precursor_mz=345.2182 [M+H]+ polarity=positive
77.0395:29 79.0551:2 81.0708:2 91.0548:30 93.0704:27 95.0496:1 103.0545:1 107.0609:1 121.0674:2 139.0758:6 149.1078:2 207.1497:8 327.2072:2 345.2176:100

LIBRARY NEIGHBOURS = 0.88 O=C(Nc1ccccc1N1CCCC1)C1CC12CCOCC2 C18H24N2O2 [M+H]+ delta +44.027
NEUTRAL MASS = 344.2100
FORMULA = C20H28N2O3
DIAGNOSTIC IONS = 77.0395 = phenyl
SMILES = CC1CN(c2ccccc2NC(=O)C2CC23CCOCC3)CC(C)O1
INSTRUMENT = Bruker timsTOF Pro 2
COLLISION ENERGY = 20/40/60 eV combined
CCS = 185.5
